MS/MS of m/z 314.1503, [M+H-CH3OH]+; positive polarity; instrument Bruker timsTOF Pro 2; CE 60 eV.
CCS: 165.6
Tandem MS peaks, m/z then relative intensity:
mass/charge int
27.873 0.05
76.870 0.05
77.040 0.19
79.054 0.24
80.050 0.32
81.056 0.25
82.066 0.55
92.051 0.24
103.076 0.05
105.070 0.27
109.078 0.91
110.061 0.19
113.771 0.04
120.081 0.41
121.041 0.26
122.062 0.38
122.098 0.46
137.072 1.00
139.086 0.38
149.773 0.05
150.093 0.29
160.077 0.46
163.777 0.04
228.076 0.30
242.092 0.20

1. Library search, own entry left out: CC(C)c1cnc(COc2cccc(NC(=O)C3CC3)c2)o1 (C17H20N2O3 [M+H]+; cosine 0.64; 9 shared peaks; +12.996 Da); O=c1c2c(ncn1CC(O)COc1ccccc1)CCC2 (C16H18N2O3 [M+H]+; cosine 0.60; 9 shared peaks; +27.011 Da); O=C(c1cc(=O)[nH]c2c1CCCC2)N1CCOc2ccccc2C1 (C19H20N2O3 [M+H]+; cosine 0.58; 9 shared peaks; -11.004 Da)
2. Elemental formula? C18H23N3O4
3. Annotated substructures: methoxy; urea; pyridine; pyrrolidine; furan
4. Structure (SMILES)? COCc1ccc(C2CCCN2C(=O)Nc2c(C)ccn(C)c2=O)o1
